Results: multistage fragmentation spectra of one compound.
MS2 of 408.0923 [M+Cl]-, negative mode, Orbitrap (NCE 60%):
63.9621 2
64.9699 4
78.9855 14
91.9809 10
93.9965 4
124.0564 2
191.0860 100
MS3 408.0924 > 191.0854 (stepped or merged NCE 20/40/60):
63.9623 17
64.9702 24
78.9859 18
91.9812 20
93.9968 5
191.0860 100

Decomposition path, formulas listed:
C16H24Cl2N3O3S- -(C9H9Cl2NO)-> C7H15N2O2S-
Q: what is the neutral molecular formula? C16H24ClN3O3S. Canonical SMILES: CS(=O)(=O)NCC1CCCCN1C(=O)NCCc1ccc(Cl)cc1.
